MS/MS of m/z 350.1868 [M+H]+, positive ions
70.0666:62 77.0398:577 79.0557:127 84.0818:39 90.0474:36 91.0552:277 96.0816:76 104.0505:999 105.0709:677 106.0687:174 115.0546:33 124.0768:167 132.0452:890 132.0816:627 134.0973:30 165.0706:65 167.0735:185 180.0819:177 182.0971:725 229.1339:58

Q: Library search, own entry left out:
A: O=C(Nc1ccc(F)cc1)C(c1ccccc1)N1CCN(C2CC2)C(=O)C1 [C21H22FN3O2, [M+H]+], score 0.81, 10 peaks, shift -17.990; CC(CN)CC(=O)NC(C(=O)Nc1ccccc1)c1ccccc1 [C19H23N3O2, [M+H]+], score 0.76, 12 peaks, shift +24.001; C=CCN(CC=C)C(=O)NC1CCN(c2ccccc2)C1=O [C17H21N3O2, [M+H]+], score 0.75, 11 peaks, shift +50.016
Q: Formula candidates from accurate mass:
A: C12H25FN7O2P (+1.1 ppm), C21H23N3O2 (+1.4 ppm), C15H25F2N3O4 (-5.1 ppm), C18H24F5N (-9.6 ppm); 39 CHNOPSFCl formulas within 10 ppm
Q: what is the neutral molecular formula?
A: C21H23N3O2
Q: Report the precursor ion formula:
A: C21H24N3O2+
Q: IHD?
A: 12
Q: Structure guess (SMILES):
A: C(=O)(Nc1ccccc1)C(NC1CCN(CC=C)C1=O)c1ccccc1
Q: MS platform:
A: Bruker timsTOF Pro 2
Q: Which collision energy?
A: 60 eV
Q: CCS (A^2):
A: 190.0
